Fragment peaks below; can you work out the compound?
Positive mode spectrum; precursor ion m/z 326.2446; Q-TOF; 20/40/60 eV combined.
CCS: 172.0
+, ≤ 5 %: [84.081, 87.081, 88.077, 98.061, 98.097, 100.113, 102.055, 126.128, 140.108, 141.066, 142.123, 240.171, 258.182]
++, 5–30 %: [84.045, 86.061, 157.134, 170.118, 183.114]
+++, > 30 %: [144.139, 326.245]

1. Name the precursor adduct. [M+H]+
2. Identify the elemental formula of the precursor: C17H32N3O3+
3. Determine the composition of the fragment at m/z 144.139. C8H18NO+
4. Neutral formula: C17H31N3O3
5. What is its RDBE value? 4
6. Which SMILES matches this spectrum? CCCN1CC(CNC(=O)N2CCCOC(C(C)C)C2)CC1=O
